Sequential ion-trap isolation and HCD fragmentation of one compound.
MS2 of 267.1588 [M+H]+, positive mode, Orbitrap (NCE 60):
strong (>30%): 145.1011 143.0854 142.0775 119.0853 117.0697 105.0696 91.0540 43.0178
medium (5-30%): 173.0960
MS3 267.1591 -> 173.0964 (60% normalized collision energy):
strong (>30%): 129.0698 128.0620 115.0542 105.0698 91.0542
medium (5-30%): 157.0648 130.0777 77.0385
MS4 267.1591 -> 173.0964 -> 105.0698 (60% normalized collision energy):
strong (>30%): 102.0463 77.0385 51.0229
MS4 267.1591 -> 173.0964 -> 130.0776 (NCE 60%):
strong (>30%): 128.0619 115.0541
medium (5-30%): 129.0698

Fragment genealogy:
C15H23O4+ -(C3H10O3)-> C12H13O+ -(C4H4O)-> C8H9+
C15H23O4+ -(C3H10O3)-> C12H13O+ -(C2H3O)-> C10H10+
Give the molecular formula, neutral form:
C15H22O4
Is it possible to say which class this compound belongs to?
Terpene lactones
Best-matching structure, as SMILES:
CC1(O)CCC2C1CC1=C(C)C(=O)OC1CC2(C)O
Q: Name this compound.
Zedoalactone c
